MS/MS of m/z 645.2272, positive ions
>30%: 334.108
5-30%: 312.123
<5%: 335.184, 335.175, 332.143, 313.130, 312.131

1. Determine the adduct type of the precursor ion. [2M+Na]+
2. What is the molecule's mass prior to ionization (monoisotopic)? 311.1182
3. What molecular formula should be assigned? C16H14FN5O
4. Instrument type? Bruker timsTOF Pro 2
5. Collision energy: 20 eV
6. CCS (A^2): 243.2
